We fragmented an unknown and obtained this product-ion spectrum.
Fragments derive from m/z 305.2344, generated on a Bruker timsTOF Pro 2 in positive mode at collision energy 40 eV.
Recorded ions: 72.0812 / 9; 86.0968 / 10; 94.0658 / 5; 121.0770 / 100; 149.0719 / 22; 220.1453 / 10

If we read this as [M+H]+, the neutral should be 305.2344 - 1.0073 = 304.2271 Da.
10 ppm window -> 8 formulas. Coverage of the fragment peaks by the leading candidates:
C17H28N4O +2.7 ppm, 100%
C15H33N2O2P -2.8 ppm, 18%
C16H33ClN2O -3.3 ppm, 18%
C10H25FN10 +7.7 ppm, 35%
The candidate C17H28N4O wins on explained fragment intensity; error +2.7 ppm, RDBE 6.
Working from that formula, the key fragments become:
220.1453 C12H18N3O+, loss of piperidine (C5H11N)
149.0719 C8H9N2O+, loss of C9H20N2
121.0770 C7H9N2+, loss of C10H20N2O
86.0968 C5H12N+, loss of C12H17N3O
72.0812 C4H10N+, loss of C13H19N3O
Our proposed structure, CC(C)(CNC(=O)C1CCc2cn[nH]c2C1)N1CCCCC1, matches the formula C17H28N4O.
